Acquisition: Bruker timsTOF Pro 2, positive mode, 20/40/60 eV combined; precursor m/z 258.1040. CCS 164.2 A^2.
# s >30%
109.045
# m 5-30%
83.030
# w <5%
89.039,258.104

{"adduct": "[M+H]+", "candidate_formulas": "C8H20ClN3O2S (+1.0 ppm), C14H12FN3O (+1.1 ppm), C9H12F5N3 (+6.2 ppm), C8H14F3N3O3 (-7.8 ppm); 20 CHNOPSFCl formulas within 10 ppm", "formula": "C14H12FN3O", "fragments": "109.045 C7H6F+", "diagnostic_ions": "109.045 = fluorobenzyl", "rdbe": "10", "smiles": "C=C(C)c1nc(C#N)c(NCc2ccc(F)cc2)o1", "name": "5-{[(4-fluorophenyl)methyl]amino}-2-(prop-1-en-2-yl)-1,3-oxazole-4-carbonitrile"}
